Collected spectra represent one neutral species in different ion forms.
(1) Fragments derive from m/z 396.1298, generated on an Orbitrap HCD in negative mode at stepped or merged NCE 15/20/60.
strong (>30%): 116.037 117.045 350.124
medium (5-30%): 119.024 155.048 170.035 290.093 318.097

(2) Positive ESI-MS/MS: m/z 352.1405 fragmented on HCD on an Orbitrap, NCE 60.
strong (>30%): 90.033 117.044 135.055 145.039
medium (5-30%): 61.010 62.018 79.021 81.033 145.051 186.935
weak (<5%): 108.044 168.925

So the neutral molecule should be 351.1316 from 396.1298 as [M+HCOO]-, 351.1332 from 352.1405 as [M+H]+.
1. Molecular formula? C18H17N5O3
2. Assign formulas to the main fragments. from the [M+H]+ precursor, 145.051 C7H5N4+, 90.033 C6H4N+
3. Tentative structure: COC(=O)C(Cc1ccccc1)NC(=O)c1cccc(-n2cnnn2)c1
